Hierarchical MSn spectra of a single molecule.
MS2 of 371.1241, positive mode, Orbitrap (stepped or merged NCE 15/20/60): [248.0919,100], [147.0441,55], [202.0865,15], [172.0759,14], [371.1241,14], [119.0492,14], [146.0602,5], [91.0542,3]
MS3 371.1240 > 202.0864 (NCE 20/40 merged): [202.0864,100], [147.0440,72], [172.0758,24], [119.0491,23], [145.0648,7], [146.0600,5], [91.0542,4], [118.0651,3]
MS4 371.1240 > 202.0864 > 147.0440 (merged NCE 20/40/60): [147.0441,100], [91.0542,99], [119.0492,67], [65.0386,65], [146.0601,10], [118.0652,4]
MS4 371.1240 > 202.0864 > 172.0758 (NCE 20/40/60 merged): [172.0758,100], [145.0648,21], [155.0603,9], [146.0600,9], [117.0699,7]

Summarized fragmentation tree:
C19H19N2O6+ -(C7H7NO4)-> C12H12NO2+ -(C3H5N)-> C9H7O2+
C19H19N2O6+ -(C7H7NO4)-> C12H12NO2+ -(CH2O)-> C11H10NO+
How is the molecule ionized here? [M]+
Predicted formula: C19H19N2O6+
Chemical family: Amino acids, peptides, and analogues
In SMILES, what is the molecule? O=C(C=Cc1ccc(O)cc1)NC(CC[n+]1cccc(C(=O)O)c1)C(=O)O
